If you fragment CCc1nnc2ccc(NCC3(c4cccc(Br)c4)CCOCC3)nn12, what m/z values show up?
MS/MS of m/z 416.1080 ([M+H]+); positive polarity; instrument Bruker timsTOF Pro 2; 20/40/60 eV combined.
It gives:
95.0481:7[C6H7O+] 147.0669:4[C7H7N4+] 148.0741:4 149.0828:100[C7H9N4+] 164.0935:6[C7H10N5+] 177.1017:21 416.1089:68[C19H23BrN5O+]
CCS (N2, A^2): 188.7
